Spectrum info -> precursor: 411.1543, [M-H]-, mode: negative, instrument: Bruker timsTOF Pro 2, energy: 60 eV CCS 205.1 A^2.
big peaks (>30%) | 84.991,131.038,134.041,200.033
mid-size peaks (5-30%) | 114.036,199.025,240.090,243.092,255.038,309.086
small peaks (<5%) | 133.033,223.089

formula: C20H23F3N2O4
smiles: O=C(c1cc2ccc(OC(F)(F)F)cc2[nH]1)N1CCC(OC2CCOCC2)CC1
